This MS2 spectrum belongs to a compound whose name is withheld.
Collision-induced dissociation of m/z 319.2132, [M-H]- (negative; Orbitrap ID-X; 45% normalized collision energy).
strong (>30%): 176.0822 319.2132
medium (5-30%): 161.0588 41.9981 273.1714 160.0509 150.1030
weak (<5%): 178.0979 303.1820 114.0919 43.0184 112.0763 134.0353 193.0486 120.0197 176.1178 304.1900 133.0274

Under [M-H]-, neutral M equals 319.2132 + 1.0073 = 320.2205 Da.
6 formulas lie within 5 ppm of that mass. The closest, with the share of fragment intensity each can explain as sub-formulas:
C12H29ClN8 +0.3 ppm, 7%
C17H28N4O2 -2.3 ppm, 97%
C10H25FN10O +2.5 ppm, 31%
Highest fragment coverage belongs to C17H28N4O2, which deviates by -2.3 ppm and has RDBE 6.
Formulas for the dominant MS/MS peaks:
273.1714 C15H21N4O-, loss of ethanol (C2H6O)
176.0822 C9H10N3O-, loss of C8H17NO
161.0588 C8H7N3O-, loss of C9H20NO
160.0509 C8H6N3O-, loss of C9H21NO
150.1030 C8H12N3-, loss of C9H15NO2
41.9981 CNO-, loss of C16H27N3O; cyanate
Annotated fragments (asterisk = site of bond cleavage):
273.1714 *CC1CCCN(C(=O)Nc2cnc(C(C)(C)C)nc2)C1
176.0822 *C(=O)Nc1cnc(C(C)(C)C)nc1
150.1030 *Nc1cnc(C(C)(C)C)nc1
Result: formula C17H28N4O2, SMILES C1C(COCC)CCCN1C(=O)Nc1cnc(C(C)(C)C)nc1
